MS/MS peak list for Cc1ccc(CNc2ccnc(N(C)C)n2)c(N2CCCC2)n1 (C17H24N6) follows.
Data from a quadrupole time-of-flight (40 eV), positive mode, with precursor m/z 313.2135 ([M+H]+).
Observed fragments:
Dominant (above 30% of base peak):
175.1234 [C11H15N2+]
Intermediate (5-30%):
106.0655 [C7H8N+] / 173.1079 [C11H13N2+]
Minor (below 5%):
160.0999 [C10H12N2+] / 147.0917 [C9H11N2+] / 145.0764 [C9H9N2+] / 79.0552 / 139.0982 [C6H11N4+]
CCS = 181.9
